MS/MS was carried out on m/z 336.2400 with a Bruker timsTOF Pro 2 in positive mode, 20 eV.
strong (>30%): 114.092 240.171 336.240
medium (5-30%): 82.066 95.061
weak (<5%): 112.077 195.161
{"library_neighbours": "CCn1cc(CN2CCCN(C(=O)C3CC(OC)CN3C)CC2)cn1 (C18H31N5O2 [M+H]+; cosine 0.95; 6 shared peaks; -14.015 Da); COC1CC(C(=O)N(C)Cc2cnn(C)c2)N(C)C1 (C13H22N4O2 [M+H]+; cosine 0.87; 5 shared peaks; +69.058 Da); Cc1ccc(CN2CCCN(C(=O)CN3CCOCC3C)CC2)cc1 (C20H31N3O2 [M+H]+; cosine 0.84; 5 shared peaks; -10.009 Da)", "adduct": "[M+H]+", "formula": "C17H29N5O2", "groups": "amide, methoxy, tertiary amine, pyrrolidine, pyrazole", "smiles": "C1CN(C(=O)C2CC(OC)CN2C)CCCN1Cc1cnn(C)c1"}
